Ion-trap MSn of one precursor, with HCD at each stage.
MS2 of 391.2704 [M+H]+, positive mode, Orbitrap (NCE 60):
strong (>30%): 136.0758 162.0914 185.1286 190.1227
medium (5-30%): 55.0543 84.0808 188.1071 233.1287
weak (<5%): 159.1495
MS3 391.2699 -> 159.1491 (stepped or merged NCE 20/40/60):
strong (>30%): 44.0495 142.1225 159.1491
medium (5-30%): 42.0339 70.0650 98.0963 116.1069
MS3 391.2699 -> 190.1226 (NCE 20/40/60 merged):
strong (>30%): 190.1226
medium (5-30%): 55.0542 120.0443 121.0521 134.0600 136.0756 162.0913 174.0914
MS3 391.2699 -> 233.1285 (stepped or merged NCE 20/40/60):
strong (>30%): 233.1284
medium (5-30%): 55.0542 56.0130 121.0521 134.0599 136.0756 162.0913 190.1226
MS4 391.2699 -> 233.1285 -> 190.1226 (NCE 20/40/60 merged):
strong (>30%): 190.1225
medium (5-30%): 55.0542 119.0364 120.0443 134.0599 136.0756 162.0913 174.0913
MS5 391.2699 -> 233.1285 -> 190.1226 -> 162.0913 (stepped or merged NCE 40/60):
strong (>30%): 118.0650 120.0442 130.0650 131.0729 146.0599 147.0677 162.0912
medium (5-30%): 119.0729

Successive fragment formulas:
C21H35N4O3+ -(C13H16N2O2)-> C8H19N2O+
C21H35N4O3+ -(C9H19N3O2)-> C12H16NO+
C21H35N4O3+ -(C8H18N2O)-> C13H17N2O2+ -(CHNO)-> C12H16NO+ -(C2H4)-> C10H12NO+
FORMULA: C21H34N4O3
SMILES: COc1ccccc1N1CCC(NC(=O)NCCN2CCOC(C)(C)C2)CC1
